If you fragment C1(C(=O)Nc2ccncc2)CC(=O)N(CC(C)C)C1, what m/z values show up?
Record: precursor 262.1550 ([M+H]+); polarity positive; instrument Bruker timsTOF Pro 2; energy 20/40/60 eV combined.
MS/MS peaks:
Mass | relative abundance
----- | -----
177.0665 | 100
95.0606 | 83
149.0714 | 58
262.1552 | 37
96.0469 | 33
84.0447 | 6
78.0340 | 5
121.0399 | 4
189.0662 | 4
86.0968 | 3
107.0606 | 3
